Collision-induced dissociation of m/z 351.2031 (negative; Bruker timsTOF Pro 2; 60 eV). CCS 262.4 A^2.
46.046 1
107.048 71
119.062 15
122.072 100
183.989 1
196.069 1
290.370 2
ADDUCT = [M+HCOO]-
FORMULA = C16H26N4O2
FRAGMENTS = 122.072 C6H8N3-; 119.062 C7H7N2-
GROUPS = methoxy, urea, pyrazole
SMILES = COCC1CCC(NC(=O)NC2CCc3cn[nH]c3C2)CC1
